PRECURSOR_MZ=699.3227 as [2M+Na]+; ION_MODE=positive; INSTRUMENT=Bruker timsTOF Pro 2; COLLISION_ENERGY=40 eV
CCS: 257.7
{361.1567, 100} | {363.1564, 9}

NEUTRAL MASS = 338.1664
FORMULA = C17H26N2O3S
